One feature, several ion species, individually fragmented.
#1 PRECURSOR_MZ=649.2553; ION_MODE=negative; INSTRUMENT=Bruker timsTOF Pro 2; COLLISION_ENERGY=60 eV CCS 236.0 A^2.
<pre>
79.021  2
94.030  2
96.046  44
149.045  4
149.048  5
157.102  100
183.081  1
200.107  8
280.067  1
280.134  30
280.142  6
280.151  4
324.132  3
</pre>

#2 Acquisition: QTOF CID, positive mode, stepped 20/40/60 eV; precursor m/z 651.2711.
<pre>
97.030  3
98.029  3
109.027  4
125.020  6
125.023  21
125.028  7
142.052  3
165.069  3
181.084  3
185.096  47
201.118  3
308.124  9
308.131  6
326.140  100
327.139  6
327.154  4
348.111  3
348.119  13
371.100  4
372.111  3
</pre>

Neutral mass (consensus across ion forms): 325.1313 from 649.2553 as [2M-H]-, 325.1319 from 651.2711 as [2M+H]+
Question: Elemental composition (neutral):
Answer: C19H19NO4
Question: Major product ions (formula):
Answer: from the [2M-H]- precursor, 280.134 C18H18NO2-; 200.107 C13H14NO-; 157.102 C12H13-; 149.048 C8H7NO2-; 96.046 C5H6NO-
Question: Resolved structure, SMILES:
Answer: O=C(O)c1ccc(CNC(=O)C2CC23CCCc2ccccc23)o1
